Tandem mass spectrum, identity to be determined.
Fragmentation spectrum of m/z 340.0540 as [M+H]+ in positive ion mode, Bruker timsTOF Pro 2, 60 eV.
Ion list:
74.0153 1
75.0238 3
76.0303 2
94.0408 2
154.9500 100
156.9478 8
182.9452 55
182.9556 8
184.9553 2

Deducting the [M+H]+ adduct from the precursor gives 340.0540 - 1.0073 = 339.0467 Da.
Elemental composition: C15H18BrNO3, -0.8 ppm, RDBE 7.
Main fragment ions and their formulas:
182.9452 C7H4BrO+, loss of C8H15NO2
154.9500 C6H4Br+, loss of C9H15NO3
75.0238 C6H3+, loss of C9H16BrNO3
Fragments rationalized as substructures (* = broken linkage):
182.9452 *C(=O)c1ccccc1Br
154.9500 *c1ccccc1Br
75.0238 *c1ccccc1*
All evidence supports C15H18BrNO3 with the connectivity O=C(O)CC1CCCN(C(=O)c2ccccc2Br)CC1.
Configuration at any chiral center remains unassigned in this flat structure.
